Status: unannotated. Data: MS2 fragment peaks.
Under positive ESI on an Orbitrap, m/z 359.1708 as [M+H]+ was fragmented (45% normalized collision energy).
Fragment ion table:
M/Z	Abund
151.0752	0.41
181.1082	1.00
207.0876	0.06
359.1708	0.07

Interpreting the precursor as [M+H]+ gives M = 359.1708 - 1.0073, i.e. 358.1635 Da.
Taking C18H22N4O4 from the 34 candidates at 5 ppm (-1.6 ppm error, RDBE 10).
Top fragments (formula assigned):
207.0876 C9H11N4O2+, loss of C9H12O2
181.1082 C8H13N4O+, loss of C10H10O3
151.0752 C9H11O2+, loss of C9H12N4O2
Bond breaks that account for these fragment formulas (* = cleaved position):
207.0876 *C(=O)Nc1cc(N2CCOCC2)ncn1
181.1082 *Nc1cc(N2CCOCC2)ncn1
151.0752 *Cc1ccc(OC)c(OC)c1
Final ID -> COc1ccc(CC(=O)Nc2cc(N3CCOCC3)ncn2)cc1OC | C18H22N4O4
